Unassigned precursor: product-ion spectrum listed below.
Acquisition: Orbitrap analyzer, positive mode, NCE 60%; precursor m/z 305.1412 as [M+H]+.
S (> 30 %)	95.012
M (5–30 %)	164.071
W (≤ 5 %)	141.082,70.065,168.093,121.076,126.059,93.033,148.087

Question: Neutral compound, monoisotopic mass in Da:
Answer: 304.1336
Question: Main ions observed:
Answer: 164.071 C9H10NO2+; 95.012 C5H3O2+
Question: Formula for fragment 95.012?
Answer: C5H3O2+
Question: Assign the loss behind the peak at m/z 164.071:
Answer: C6H8FN3
Question: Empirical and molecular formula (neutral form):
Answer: C15H17FN4O2
Question: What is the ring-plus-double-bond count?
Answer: 9
Question: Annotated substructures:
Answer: amide, piperazine, furan, pyrimidine, aryl fluoride
Question: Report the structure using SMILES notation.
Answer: CCc1ncnc(N2CCN(C(=O)c3ccco3)CC2)c1F
Question: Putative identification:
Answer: 4-ethyl-5-fluoro-6-[4-(furan-2-carbonyl)piperazin-1-yl]pyrimidine
